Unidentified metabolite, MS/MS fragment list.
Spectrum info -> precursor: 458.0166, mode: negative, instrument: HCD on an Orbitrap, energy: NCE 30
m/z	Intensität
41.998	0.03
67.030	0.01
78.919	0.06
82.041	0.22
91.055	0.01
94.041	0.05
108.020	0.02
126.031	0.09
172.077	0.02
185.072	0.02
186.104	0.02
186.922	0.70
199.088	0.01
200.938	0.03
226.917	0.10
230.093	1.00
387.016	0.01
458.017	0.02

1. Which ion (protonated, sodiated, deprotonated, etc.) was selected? [M-H]-
2. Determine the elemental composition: C20H18BrN3O3S
3. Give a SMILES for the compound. O=C(CSc1ccc(Br)cc1)Nc1cn(CCc2ccccc2)nc1C(=O)O
